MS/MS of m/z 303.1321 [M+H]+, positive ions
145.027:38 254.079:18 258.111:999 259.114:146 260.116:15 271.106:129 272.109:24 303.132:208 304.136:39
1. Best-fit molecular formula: C14H17F3N2O2
2. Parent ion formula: C14H18F3N2O2+
3. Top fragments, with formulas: 271.106 C13H14F3N2O+; 258.111 C13H15F3NO+; 145.027 C7H4F3+
4. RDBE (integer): 6
5. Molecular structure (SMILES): COCC1(C(N)=O)CCCN1Cc1cc(F)c(F)c(F)c1
6. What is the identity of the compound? 2-(methoxymethyl)-1-[(3,4,5-trifluorophenyl)methyl]pyrrolidine-2-carboxamide
7. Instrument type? Bruker timsTOF Pro 2
8. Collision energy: 20 eV
9. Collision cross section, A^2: 164.0
